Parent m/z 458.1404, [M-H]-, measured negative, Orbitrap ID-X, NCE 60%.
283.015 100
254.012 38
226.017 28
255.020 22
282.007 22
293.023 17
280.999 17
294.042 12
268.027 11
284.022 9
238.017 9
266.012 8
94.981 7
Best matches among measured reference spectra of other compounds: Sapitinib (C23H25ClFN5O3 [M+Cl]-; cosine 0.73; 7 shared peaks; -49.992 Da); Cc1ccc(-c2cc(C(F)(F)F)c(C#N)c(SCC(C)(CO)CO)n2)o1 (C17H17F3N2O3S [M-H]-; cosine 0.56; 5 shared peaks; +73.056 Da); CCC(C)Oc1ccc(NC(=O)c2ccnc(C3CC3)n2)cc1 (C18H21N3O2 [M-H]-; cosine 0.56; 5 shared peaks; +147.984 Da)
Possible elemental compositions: C22H23ClFN5O3 (+0.7 ppm), C15H25F3N5O6P (-3.9 ppm), C19H29ClF3NO4S (+4.1 ppm), C15H25F4N7OS2 (-4.7 ppm); 128 CHNOPSFCl formulas within 5 ppm
So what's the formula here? C22H23ClFN5O3
Proposed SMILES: COc1cc2ncnc(Nc3cccc(Cl)c3F)c2cc1OC(=O)N1CCN(C)CC1C
